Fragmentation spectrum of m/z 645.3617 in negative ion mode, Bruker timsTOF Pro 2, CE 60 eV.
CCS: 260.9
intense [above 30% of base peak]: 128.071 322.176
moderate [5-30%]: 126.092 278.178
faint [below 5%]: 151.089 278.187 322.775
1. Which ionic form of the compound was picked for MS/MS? [2M-H]-
2. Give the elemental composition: C16H25N3O4
3. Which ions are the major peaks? 322.176 C16H24N3O4-, 278.187 C15H24N3O2-, 128.071 C6H10NO2-, 126.092 C7H12NO-
4. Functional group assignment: carboxylic acid, amide, pyrrolidine
5. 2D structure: CC1(C(=O)O)CCN(C(=O)CCCc2nc(C(C)(C)C)no2)C1
